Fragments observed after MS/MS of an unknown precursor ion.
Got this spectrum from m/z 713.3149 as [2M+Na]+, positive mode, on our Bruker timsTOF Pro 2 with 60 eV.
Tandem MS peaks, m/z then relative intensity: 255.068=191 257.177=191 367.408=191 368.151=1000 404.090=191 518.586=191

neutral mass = 345.1623
precursor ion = C34H46N10NaO2S2+
formula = C17H23N5OS
rdbe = 9
groups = urea; thioether; benzene ring
smiles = CSC1(CNC(=O)NC(C)c2ccc(-n3ccnn3)cc2)CCC1
